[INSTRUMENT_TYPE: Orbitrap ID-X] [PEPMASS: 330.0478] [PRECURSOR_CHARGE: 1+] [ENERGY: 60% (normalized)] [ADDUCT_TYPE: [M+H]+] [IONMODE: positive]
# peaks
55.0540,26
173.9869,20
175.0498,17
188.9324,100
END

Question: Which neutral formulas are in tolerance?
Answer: C15H17Cl2NOS (-0.8 ppm), C19H5F2N3O (+1.4 ppm), C11H9F2N5O3S (+3.4 ppm), C11H12FN5O2S2 (-3.4 ppm), C17H10F2NO2P (-3.6 ppm); 46 CHNOPSFCl formulas within 5 ppm
Question: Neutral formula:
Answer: C15H17Cl2NOS
Question: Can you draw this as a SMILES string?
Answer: c1(Cl)cccc(C2SCC(=O)N2C2CCCCC2)c1Cl
